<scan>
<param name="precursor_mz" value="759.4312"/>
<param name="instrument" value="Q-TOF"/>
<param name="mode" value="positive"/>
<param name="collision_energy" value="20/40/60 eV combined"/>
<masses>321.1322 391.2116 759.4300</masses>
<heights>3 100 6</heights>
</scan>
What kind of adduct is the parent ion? [2M+Na]+
What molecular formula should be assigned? C21H28N4O2
Fragment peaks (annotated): 391.2116 C21H28N4NaO2+
Functional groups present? amide; pyridine; pyrazole
Give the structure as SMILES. CCC(CC)N(C(=O)c1cc2n(n1)CCCO2)C1CCCc2cccnc21
What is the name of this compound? N-(pentan-3-yl)-N-(5,6,7,8-tetrahydroquinolin-8-yl)-5H,6H,7H-pyrazolo[3,2-b][1,3]oxazine-2-carboxamide
